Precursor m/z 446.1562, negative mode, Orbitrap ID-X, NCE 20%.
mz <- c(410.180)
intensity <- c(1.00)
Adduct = [M+Cl]-
Neutral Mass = 411.1871
Candidate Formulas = C16H30F5NO3S (+0.3 ppm), C22H23F2N5O (-0.7 ppm), C24H27ClFN3 (-2.3 ppm); 44 CHNOPSFCl formulas within 5 ppm
Formula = C22H23F2N5O
Neutral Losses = ClH (hydrogen chloride) to 410.180
Rdbe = 13
Smiles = O=C(c1cccnc1N1CCC(c2ncc(-c3ccc(F)c(F)c3)[nH]2)CC1)N(C)C
